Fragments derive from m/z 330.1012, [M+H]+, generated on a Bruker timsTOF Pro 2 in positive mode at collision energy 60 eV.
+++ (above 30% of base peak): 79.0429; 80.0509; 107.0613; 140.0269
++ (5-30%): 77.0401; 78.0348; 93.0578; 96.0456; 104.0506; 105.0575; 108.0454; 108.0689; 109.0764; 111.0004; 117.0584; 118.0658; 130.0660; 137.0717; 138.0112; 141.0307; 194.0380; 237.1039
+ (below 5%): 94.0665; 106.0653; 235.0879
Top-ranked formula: C17H16ClN3O2
Elucidated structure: CN(C(=O)c1ccncc1)C1CCN(c2ccccc2Cl)C1=O
